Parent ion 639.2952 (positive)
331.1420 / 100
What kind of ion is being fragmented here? [2M+Na]+. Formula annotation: C19H20N2O2. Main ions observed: 331.1420 C19H20N2NaO2+. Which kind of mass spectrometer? Bruker timsTOF Pro 2. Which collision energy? 20/40/60 eV combined. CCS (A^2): 255.2.
